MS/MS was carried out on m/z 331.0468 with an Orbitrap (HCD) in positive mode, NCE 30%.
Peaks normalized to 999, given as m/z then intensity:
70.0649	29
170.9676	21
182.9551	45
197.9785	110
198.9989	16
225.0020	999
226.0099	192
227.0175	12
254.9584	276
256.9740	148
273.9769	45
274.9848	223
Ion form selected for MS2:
[M+H]+
Which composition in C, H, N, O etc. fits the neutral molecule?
C13H19BrN2OS
Identify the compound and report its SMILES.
n1cc(Br)cc(C2CCCN2[S+]([O-])C(C)(C)C)c1
Compound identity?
3-bromo-5-((S)-1-((S)-tert-butylsulfinyl)pyrrolidin-2-yl)pyridine
